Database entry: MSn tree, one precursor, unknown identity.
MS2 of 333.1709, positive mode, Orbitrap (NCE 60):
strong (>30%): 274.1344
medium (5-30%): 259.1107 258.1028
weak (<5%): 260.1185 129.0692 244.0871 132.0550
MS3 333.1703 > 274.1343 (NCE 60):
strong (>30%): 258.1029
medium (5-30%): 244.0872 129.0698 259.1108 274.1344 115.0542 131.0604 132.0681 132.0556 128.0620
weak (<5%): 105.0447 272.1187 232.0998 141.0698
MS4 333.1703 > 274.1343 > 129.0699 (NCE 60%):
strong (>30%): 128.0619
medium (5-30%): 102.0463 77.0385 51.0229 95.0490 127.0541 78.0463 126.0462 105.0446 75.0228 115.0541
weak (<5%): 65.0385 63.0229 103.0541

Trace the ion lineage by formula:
C20H21N4O+ -(C2H5NO)-> C18H16N3+
Adduct	[M+H]+
Formula	C20H20N4O
Smiles	Cc1ccc(-c2nc3n(C)c4ccccc4n3c2CCC(N)=O)cc1
